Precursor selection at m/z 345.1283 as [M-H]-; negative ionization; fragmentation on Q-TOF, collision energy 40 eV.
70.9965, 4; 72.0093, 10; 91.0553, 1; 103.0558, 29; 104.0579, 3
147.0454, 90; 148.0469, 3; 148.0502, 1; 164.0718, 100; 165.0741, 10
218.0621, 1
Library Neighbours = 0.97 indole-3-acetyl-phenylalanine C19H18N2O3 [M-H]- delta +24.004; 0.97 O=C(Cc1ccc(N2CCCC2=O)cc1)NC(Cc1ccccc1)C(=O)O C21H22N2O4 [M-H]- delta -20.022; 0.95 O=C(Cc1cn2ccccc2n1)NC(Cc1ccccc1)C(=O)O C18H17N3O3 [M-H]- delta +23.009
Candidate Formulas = C18H22N2O3S (+1.3 ppm), C18H20ClFN4 (-1.4 ppm), C11H25ClFN4O3P (+5.5 ppm); 78 CHNOPSFCl formulas within 10 ppm
Formula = C18H22N2O3S
Rdbe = 9
Smiles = CC(C)(C)c1nc(CC(=O)NC(Cc2ccccc2)C(=O)O)cs1
